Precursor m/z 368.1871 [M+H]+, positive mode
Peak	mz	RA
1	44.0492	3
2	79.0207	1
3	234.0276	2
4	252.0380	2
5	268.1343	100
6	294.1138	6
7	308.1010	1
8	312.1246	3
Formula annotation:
C19H26FNO5
Formula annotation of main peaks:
294.1138 C15H17FNO4+; 268.1343 C14H19FNO3+; 44.0492 C2H6N+
What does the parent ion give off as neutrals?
C5H8O2 (a Boc group, as isobutene + CO2) to 268.1343
Which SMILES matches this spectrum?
Fc1ccc(C2CCN(C(=O)OC(C)(C)C)CC2CO)cc1C(=O)OC
Instrument:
Orbitrap ID-X
CE:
20% (normalized)
